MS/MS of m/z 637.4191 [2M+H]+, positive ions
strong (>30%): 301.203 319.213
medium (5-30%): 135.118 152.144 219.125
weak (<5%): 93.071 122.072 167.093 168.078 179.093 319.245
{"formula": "C17H26N4O2", "precursor_ion": "C34H53N8O4+", "smiles": "CNc1nc(C)cc(C(=O)N2CCCC2C2CCCCC2O)n1", "name": "2-{1-[6-methyl-2-(methylamino)pyrimidine-4-carbonyl]pyrrolidin-2-yl}cyclohexan-1-ol", "instrument": "Bruker timsTOF Pro 2", "collision_energy": "20/40/60 eV combined", "ccs": "251.4"}
